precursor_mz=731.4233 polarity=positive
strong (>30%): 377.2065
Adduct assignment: [2M+Na]+
Empirical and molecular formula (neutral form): C19H26N6O
State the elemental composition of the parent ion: C38H52N12NaO2+
Top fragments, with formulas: 377.2065 C19H26N6NaO+
MS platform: Bruker timsTOF Pro 2
CE: stepped 20/40/60 eV
CCS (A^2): 269.0
